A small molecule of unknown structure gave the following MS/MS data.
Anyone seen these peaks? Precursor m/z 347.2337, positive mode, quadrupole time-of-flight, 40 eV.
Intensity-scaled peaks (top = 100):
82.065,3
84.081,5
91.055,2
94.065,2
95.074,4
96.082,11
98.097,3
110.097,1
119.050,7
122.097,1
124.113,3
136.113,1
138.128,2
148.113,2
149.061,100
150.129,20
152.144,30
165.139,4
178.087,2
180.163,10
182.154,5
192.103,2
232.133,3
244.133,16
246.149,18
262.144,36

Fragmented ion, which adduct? [M+H]+. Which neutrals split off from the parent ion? C5H11N (piperidine) to 262.144. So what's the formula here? C20H30N2O3. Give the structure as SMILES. COC(=O)c1cccc(CN2CCC(O)(CN3CCCCC3)CC2)c1. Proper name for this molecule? methyl 3-({4-hydroxy-4-[(piperidin-1-yl)methyl]piperidin-1-yl}methyl)benzoate.
